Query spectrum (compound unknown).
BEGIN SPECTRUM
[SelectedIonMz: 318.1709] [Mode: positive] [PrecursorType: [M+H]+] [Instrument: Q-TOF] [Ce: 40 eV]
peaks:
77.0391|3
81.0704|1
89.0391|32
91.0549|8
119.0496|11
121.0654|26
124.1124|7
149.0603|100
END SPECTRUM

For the [M+H]+ case the neutral comes to 318.1709 - 1.0073 = 317.1636 Da.
There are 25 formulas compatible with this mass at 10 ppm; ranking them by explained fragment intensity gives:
C11H23N7O2S +0.7 ppm, 100%
C18H23NO4 +2.9 ppm, 100%
C12H24N5O3P +6.1 ppm, 100%
Candidate C18H23NO4 preferred (+2.9 ppm, RDBE 8); candidates such as C11H23N7O2S achieve the same coverage only with more heteroatom kinds.
Reading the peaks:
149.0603 C9H9O2+, loss of C9H15NO2
121.0654 C8H9O+, loss of C10H15NO3
119.0496 C8H7O+, loss of C10H17NO3
91.0549 C7H7+, loss of C11H17NO4; benzyl/tropylium
89.0391 C7H5+, loss of C11H19NO4
Annotated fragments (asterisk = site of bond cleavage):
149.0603 *C(=O)c1cccc(COC)c1
121.0654 *c1cccc(COC)c1
119.0496 *c1cccc(COC)c1
91.0549 *Cc1cccc(*)c1
Structure: COCc1cccc(C(=O)N2C(C(=O)O)CC3CCCCC32)c1 (C18H23NO4).
